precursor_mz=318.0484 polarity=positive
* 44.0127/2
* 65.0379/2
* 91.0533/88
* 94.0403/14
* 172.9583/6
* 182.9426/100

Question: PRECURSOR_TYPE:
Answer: [M+H]+
Question: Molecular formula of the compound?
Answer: C16H16BrNO
Question: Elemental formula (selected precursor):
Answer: C16H17BrNO+
Question: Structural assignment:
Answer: O=C(NCCCc1ccccc1)c1ccccc1Br
Question: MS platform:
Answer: Orbitrap ID-X
Question: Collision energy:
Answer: NCE 60
